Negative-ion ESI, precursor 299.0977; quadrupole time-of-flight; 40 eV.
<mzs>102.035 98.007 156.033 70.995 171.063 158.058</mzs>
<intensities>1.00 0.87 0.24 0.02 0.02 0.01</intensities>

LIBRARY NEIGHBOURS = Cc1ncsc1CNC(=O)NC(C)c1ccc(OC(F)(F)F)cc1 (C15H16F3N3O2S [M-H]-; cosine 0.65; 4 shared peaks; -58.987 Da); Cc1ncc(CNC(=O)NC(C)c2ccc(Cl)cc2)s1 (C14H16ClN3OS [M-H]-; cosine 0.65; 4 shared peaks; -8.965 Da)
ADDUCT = [M-H]-
CANDIDATE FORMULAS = C15H16N4OS (+1.6 ppm), C13H21N2O2PS (-3.9 ppm), C11H24O5S2 (-5.1 ppm), C8H13FN10S (+6.8 ppm), C7H12F4N8O (-6.8 ppm); 42 CHNOPSFCl formulas within 10 ppm
FORMULA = C15H16N4OS
SMILES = Cc1csc(CNC(=O)NC(C)c2ccc(C#N)cc2)n1
NAME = 1-[1-(4-cyanophenyl)ethyl]-3-[(4-methyl-1,3-thiazol-2-yl)methyl]urea
